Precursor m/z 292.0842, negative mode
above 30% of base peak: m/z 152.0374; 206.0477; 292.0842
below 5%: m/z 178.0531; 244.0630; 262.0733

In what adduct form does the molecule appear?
[M-H]-
Which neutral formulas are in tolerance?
C9H16ClF4N3O (-1.1 ppm), C11H16FNO7 (+1.4 ppm), C12H12FN5O3 (-3.2 ppm); 17 CHNOPSFCl formulas within 5 ppm
Molecular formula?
C12H12FN5O3
MS2 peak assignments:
206.0477 C11H4N5-; 152.0374 C5H3FN5-
SMILES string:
C(#C)C1(CO)OC(n2cnc3c(N)nc(F)nc32)CC1O
Chemical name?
Islatravir
Which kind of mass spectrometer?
Orbitrap ID-X
Energy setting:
20% (normalized)
